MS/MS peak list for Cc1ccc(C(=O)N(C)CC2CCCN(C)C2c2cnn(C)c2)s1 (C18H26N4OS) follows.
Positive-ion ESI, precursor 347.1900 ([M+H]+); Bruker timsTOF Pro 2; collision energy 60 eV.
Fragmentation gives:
125.006 (999), 95.062 (186), 135.093 (93), 97.011 (69), 108.081 (60), 94.066 (56), 120.069 (56), 119.061 (50), 93.058 (26), 110.097 (24), 106.065 (23), 107.073 (22), 77.039 (22)
